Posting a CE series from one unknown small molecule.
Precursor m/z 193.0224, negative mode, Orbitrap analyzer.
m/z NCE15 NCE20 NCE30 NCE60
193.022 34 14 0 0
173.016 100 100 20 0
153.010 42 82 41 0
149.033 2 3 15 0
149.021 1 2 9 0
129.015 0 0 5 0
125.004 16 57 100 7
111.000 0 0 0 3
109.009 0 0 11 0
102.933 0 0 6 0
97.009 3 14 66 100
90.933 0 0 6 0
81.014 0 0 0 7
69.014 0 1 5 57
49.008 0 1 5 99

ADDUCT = [M-H]-
FRAGMENTS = 173.016 C6H3F2N2O2-; 153.010 C6H2FN2O2-; 149.033 C5H4F3N2-
FORMULA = C6H5F3N2O2
SMILES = Cc1[nH]nc(C(F)(F)F)c1C(=O)O
NAME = 5-methyl-3-(trifluoromethyl)-1H-pyrazole-4-carboxylic acid
